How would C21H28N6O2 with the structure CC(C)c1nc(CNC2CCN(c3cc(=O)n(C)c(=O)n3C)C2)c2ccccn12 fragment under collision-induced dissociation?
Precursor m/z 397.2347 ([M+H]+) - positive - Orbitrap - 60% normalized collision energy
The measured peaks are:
mz = [96.044,104.049,122.060,173.107]
intensity = [39,999,62,411]
ion = ["","","","C11H13N2+"]
